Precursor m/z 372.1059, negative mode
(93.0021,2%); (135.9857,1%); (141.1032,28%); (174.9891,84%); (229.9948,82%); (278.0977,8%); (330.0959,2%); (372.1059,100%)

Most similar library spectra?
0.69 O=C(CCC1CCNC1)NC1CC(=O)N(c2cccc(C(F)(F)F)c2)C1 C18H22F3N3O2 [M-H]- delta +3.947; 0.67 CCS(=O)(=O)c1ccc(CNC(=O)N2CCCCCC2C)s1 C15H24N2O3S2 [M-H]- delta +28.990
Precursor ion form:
[M-H]-
Which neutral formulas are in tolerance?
C15H23N3O4S2 (+0.5 ppm), C15H21ClFN5OS (-2.0 ppm), C18H14F3N5O (-5.0 ppm), C9H19F4N3O8 (+6.3 ppm), C11H25ClN5O3PS (+7.4 ppm); 106 CHNOPSFCl formulas within 10 ppm
Elemental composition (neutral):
C15H23N3O4S2
Which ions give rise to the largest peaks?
278.0977 C13H16N3O2S-; 229.9948 C8H8NO3S2-; 174.9891 C6H7O2S2-; 141.1032 C7H13N2O-
Predicted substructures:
amide, sulfone, urea, thiophene
Tentative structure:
CCS(=O)(=O)c1ccc(CNC(=O)N2CCCN(C(C)=O)CC2)s1
Instrument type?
Bruker timsTOF Pro 2
CE:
20 eV
CCS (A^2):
190.1
